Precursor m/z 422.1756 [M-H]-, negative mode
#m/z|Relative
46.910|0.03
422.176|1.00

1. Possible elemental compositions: C20H29N3O5S (+0.2 ppm), C18H31F2N3O2S2 (+0.7 ppm), C12H29Cl2F2N9O (-2.7 ppm); 66 CHNOPSFCl formulas within 5 ppm
2. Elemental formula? C20H29N3O5S
3. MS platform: Orbitrap ID-X
4. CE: NCE 20
